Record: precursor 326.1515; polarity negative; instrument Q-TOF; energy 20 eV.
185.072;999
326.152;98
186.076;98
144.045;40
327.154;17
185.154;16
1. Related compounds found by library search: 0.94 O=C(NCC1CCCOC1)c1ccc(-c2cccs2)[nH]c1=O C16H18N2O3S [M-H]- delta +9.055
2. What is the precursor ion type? [M-H]-
3. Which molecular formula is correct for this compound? C18H21N3O3
4. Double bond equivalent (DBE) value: 10
5. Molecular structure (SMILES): O=C(Nc1ccnc(Oc2ccccc2)c1)NC1CCC(O)CC1
6. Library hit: 1-(2-phenoxypyridin-4-yl)-3-[(1r,4r)-4-hydroxycyclohexyl]urea
